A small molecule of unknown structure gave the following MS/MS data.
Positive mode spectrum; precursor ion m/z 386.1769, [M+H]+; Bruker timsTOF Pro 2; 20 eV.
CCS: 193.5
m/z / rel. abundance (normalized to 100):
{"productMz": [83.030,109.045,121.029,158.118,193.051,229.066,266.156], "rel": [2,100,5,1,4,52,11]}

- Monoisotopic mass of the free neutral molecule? 385.1689
- Looking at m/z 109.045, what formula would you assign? C7H6F+
- Diagnostic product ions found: 109.045 = fluorobenzyl
- Neutral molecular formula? C22H24FNO4
- Sum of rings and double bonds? 11
- Groups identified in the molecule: ester; amide; benzene ring; aryl fluoride
- What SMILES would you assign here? CC(OC(=O)c1ccccc1OCc1ccc(F)cc1)C(=O)NC1CCCC1
